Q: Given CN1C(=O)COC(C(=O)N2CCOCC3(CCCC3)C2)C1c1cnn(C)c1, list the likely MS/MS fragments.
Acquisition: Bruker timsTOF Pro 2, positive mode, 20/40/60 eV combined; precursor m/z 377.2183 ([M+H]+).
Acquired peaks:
88.040 11
93.071 6
95.087 100
109.077 26
122.049 4
123.056 7
135.056 7
139.051 8
156.139 43
168.139 4
182.119 40
194.093 16
222.088 59
318.182 25
346.178 42
377.220 62
